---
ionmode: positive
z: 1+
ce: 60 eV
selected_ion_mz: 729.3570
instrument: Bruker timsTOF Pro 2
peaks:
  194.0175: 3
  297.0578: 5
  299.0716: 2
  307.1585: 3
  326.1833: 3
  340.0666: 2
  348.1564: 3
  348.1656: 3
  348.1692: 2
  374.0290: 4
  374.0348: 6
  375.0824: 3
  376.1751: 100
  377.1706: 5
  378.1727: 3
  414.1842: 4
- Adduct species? [2M+Na]+
- MolecularFormula: C19H23N5O2
- Structure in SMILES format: n1n[nH]c2c1CC(C(=O)N1CCCC(C(=O)Nc3ccccc3)C1)CC2
